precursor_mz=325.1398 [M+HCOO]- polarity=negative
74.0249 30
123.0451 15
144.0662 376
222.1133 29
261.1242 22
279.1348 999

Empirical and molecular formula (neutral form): C14H20N2O4. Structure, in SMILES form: C(C)(C)(CNC(=O)COc1cccc(OC)c1)C(N)=O. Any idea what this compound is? 3-[2-(3-methoxyphenoxy)acetamido]-2,2-dimethylpropanamide. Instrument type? Bruker timsTOF Pro 2. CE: 20 eV. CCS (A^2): 174.5.
